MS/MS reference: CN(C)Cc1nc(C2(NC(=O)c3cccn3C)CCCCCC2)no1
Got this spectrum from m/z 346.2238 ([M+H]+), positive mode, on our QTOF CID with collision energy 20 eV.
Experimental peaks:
strong (>30%): 219.150 108.044
medium (5-30%): 346.225 222.162 125.071 82.066
CCS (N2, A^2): 184.3
